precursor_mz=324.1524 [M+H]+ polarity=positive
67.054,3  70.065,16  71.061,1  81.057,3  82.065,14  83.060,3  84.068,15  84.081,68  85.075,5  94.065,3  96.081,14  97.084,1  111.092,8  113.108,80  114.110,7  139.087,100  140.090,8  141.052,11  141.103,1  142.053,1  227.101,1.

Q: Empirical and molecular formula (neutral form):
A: C16H19F2N3O2
Q: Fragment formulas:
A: 139.087 C7H11N2O+; 113.108 C6H13N2+; 84.081 C5H10N+
Q: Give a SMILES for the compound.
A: O=C(NCCc1cccc(F)c1F)N1CCN(C2CC2)C(=O)C1
Q: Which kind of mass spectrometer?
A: Bruker timsTOF Pro 2
Q: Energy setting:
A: 40 eV
Q: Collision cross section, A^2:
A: 166.1
